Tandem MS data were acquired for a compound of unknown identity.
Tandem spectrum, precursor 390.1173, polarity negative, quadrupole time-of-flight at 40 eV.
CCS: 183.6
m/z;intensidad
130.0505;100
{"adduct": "[M-H]-", "neutral_mass": "391.1243", "formula": "C17H20F3NO6", "smiles": "FC(F)(F)COc1ccc(CCC(=O)N2CCOC(C(=O)O)C2)cc1OC", "name": "4-{3-[3-methoxy-4-(2,2,2-trifluoroethoxy)phenyl]propanoyl}morpholine-2-carboxylic acid"}
